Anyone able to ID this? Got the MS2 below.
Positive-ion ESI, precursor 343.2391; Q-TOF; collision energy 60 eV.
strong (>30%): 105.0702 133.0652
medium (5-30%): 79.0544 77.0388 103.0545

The [M+H]+ assignment implies a neutral mass of 343.2391 - 1.0073 = 342.2318 Da.
Formula: C21H30N2O2, +3.2 ppm, RDBE 8 (one of 20 candidates at 10 ppm).
Annotated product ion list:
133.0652 C9H9O+, loss of C12H22N2O
105.0702 C8H9+, loss of C13H22N2O2
103.0545 C8H7+, loss of C13H24N2O2
79.0544 C6H7+, loss of C15H24N2O2
77.0388 C6H5+, loss of C15H26N2O2; phenyl
Compound: Cc1ccc(C(=O)N2CCC(NC(=O)C3CCCCC3)CC2)c(C)c1; Formula: C21H30N2O2
